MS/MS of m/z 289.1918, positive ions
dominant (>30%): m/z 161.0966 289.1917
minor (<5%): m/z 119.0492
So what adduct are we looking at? [M+H]+. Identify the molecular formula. C17H24N2O2. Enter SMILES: CC1(C)Cc2cccc(CN3CCCC(C(N)=O)C3)c2O1. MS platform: Bruker timsTOF Pro 2. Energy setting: 20 eV. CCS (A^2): 167.8.
